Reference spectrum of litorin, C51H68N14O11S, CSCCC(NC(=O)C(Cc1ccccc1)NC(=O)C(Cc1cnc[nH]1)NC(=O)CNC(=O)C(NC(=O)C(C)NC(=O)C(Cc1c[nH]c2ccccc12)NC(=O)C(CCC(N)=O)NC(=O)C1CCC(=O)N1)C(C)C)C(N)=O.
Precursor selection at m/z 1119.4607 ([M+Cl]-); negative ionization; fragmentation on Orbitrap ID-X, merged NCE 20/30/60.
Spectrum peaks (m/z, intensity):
(108.0562 47),(127.0505 90),(136.0507 56),(153.0772 59),(175.0614 100),(225.1348 44),(238.0831 44)
